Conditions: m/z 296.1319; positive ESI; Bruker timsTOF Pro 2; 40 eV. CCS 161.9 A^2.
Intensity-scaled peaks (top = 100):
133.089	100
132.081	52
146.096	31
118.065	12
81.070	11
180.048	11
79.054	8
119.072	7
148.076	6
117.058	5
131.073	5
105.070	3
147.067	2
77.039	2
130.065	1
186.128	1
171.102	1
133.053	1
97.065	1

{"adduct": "[M+H]+", "fragments": "133.089 C9H11N+, 132.081 C9H10N+, 118.065 C8H8N+", "formula": "C15H21NO3S", "rdbe": "6", "smiles": "Cc1ccc2c(c1)N(S(=O)(=O)CCC1CCCO1)CC2"}
